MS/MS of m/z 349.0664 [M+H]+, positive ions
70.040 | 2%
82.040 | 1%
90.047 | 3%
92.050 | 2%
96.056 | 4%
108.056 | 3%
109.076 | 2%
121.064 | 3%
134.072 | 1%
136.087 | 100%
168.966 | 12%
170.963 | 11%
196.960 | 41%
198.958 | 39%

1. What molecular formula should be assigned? C15H17BrN4O
2. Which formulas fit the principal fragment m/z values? 196.960 C8H6BrO+; 168.966 C7H6Br+; 136.087 C7H10N3+; 96.056 C4H6N3+
3. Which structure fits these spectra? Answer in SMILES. Cc1ccc(C(=O)NCCc2nncn2C2CC2)cc1Br
4. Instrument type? Bruker timsTOF Pro 2
5. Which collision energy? 40 eV
6. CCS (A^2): 177.9
